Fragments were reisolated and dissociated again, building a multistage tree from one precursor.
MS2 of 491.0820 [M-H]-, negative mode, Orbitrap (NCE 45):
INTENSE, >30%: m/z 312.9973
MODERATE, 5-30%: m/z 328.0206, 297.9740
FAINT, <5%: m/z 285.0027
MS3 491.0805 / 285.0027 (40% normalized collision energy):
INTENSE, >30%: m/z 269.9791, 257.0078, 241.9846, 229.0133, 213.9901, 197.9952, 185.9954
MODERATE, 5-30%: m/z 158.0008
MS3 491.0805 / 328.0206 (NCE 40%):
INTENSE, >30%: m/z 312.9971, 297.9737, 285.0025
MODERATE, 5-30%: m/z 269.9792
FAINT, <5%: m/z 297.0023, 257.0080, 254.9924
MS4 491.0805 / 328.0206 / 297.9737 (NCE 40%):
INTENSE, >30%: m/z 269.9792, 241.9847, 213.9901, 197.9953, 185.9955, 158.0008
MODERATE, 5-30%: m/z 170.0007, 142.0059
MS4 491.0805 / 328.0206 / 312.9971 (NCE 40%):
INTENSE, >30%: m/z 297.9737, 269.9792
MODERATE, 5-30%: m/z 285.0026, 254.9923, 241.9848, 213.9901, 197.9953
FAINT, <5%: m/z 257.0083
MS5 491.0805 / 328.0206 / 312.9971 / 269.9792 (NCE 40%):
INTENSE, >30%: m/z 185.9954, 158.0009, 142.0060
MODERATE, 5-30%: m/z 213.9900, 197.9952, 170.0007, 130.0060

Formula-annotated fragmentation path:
C22H19O13-, minus C8H14O6 gives C14H5O7-
C22H19O13-, minus C6H11O5 gives C16H8O8-, minus C2H6 gives C14H2O8-
C22H19O13-, minus C6H11O5 gives C16H8O8-, minus CH3 gives C15H5O8-, minus C2H3O gives C13H2O7-
1. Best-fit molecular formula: C22H20O13
2. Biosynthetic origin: Shikimates and Phenylpropanoids; Coumarins; Simple coumarins
3. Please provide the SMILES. COc1c(O)cc2c(=O)oc3c(OC)c(OC4OC(CO)C(O)C(O)C4O)cc4c(=O)oc1c2c34
4. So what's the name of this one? 3,3'-Di-O-Methylellagic Acid 4'-Glucoside
5. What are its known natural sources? Tamarix senegalensis, Tamarix nilotica, among others
